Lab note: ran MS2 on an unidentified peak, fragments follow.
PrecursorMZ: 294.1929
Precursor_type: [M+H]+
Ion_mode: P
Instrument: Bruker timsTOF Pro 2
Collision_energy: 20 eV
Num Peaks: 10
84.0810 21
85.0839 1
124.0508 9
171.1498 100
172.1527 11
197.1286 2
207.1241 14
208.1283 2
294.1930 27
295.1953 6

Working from [M+H]+: M = 294.1929 - 1.0073 = 293.1856 Da.
Formula: C14H23N5O2, +1.5 ppm, RDBE 6 (one of 9 candidates at 10 ppm).
Product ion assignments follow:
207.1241 C10H15N4O+, loss of morpholine (C4H9NO)
171.1498 C9H19N2O+, loss of C5H5N3O
124.0508 C5H6N3O+, loss of C9H18N2O
84.0810 C5H10N+, loss of C9H14N4O2
Which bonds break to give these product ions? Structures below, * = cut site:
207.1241 *CC1CCCN1C(=O)Nc1ccnn1C
171.1498 *N1CCCC1CN1CCOCC1
124.0508 *C(=O)Nc1ccnn1C
84.0810 *CC1CCCN1*
So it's O1CCN(CC2CCCN2C(=O)Nc2ccnn2C)CC1, which fits C14H23N5O2.
